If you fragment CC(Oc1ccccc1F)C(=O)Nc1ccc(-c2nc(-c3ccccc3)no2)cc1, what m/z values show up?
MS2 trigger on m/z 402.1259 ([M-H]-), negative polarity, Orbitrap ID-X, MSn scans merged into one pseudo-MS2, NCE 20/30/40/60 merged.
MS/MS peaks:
65.003;131 91.019;170 [C6H3O-] 111.025;1000 [C6H4FO-] 134.025;132 237.067;205 330.105;276 354.125;367 [C22H16N3O2-] 402.126;215 [C23H17FN3O3-]
